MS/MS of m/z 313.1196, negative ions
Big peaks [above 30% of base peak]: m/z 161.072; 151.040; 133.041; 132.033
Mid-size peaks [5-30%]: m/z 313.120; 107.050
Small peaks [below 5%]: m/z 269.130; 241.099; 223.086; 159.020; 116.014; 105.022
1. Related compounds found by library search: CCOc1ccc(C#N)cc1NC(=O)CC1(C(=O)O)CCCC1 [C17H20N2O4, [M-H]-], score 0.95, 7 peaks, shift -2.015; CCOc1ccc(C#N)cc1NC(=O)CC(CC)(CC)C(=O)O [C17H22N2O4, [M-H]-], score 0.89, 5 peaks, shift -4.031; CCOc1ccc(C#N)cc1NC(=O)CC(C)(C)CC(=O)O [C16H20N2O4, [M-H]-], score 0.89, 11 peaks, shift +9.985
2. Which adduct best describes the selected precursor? [M-H]-
3. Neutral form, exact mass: 314.1267
4. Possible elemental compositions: C17H18N2O4 (+0.7 ppm), C17H24ClFS (-0.8 ppm), C10H15FN8O3 (+5.6 ppm), C10H23N2O7P (+8.2 ppm), C13H14N8O2 (+9.2 ppm); 50 CHNOPSFCl formulas within 10 ppm
5. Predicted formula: C17H18N2O4
6. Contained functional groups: carboxylic acid; amide; nitrile; benzene ring
7. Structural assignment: CCOc1ccc(C#N)cc1NC(=O)C1CC=CCC1C(=O)O
8. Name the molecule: 6-[(5-cyano-2-ethoxyphenyl)carbamoyl]cyclohex-3-ene-1-carboxylic acid
9. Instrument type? Bruker timsTOF Pro 2
10. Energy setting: 20/40/60 eV combined
11. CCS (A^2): 173.9
